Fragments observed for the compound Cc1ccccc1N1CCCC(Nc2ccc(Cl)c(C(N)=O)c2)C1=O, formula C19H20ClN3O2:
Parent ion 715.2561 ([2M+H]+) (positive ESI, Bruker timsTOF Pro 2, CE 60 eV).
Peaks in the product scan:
- major (over 30%): 341.106 [C19H18ClN2O2+]
- moderate (5 to 30%): 223.064 [C11H12ClN2O+], 295.100 [C18H16ClN2+], 189.115
- minor (up to 5%): 160.113 [C11H14N+], 340.121 [C19H19ClN3O+], 313.111 [C18H18ClN2O+]
